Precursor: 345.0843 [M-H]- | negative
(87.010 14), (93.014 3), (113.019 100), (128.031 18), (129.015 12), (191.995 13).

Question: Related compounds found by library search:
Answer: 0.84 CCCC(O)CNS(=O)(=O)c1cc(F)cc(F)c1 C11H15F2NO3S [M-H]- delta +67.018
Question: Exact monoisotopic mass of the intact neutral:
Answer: 346.0911
Question: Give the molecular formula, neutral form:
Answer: C13H16F2N4O3S
Question: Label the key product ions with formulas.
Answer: 191.995 C6H4F2NO2S-
Question: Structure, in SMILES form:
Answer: CCC(O)Cn1cc(CNS(=O)(=O)c2ccc(F)c(F)c2)nn1
Question: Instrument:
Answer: Bruker timsTOF Pro 2
Question: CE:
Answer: 60 eV
Question: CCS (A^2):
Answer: 184.7
